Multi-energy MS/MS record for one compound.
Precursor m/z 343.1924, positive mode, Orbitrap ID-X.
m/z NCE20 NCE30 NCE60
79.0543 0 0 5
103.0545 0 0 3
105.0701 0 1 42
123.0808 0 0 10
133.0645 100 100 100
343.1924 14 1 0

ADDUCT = [M+H]+
FORMULA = C19H23FN4O
SMILES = Cc1ccc(C(=O)NCC2CCN(c3ncc(F)cn3)CC2)c(C)c1
